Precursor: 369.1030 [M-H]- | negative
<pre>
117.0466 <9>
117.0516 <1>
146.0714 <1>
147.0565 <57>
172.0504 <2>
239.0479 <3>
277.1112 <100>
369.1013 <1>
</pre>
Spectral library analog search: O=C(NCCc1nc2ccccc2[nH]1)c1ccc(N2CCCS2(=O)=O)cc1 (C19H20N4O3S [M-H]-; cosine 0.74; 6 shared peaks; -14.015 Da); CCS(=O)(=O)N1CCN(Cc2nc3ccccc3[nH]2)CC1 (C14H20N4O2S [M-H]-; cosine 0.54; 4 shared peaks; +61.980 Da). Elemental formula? C18H18N4O3S. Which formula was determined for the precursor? C18H17N4O3S-. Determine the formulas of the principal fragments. 147.0565 C8H7N2O-; 117.0466 C7H5N2-. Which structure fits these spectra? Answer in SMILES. O=C(NCc1nc2ccccc2[nH]1)c1ccc(N2CCCS2(=O)=O)cc1. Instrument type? Bruker timsTOF Pro 2. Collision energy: 40 eV. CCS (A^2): 198.4.
